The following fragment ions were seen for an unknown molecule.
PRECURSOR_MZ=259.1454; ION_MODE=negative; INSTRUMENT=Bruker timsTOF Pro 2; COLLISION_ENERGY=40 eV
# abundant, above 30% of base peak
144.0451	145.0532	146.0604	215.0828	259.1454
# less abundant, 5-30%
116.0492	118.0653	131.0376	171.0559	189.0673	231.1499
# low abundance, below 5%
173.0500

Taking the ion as [M-H]-, the neutral mass is 259.1454 + 1.0073 = 260.1527 Da.
Q: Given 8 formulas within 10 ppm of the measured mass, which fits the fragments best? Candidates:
C15H20N2O2 +0.8 ppm, 99%
C8H20N8S -1.9 ppm, 24%
C10H21ClN6 +4.1 ppm, 68%
C13H25O3P -5.6 ppm, 26%
C8H17FN8O +6.7 ppm, 97%
Coverage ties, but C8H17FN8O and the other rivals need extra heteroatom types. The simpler C15H20N2O2 is right (+0.8 ppm; RDBE 7).
Diagnostic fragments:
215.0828 C12H11N2O2-, loss of C3H8
189.0673 C10H9N2O2-, loss of C5H10
171.0559 C10H7N2O-, loss of C5H12O
146.0604 C9H8NO-, loss of C6H11NO
145.0532 C9H7NO-, loss of C6H12NO
144.0451 C9H6NO-, loss of C6H13NO
131.0376 C8H5NO-, loss of C7H14NO
Bond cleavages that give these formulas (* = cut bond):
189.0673 *NC(=O)c1ccc2c(c1)CCC(=O)N2
146.0604 *c1ccc2c(c1)CCC(=O)N2
145.0532 *c1ccc2c(c1)CCC(=O)N2
144.0451 *c1ccc2c(c1)CCC(=O)N2
The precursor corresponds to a C15H20N2O2 species with structure c1c(C(=O)NC(CC)CC)ccc2c1CCC(=O)N2.
